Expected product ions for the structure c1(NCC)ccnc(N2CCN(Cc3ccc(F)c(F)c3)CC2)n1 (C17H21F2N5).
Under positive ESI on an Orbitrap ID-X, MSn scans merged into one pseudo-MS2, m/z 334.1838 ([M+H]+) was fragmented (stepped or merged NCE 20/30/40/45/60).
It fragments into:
mz <- c(165.1134, 334.1834, 137.0820, 139.0976, 69.0446, 127.0352, 191.1290, 95.0602, 94.0398, 52.0181, 68.0493, 78.0337, 121.0633, 107.0290, 101.0196, 111.0663)
intensity <- c(100, 64, 34, 15, 13, 11, 11, 9, 6, 6, 6, 4, 4, 4, 4, 4)
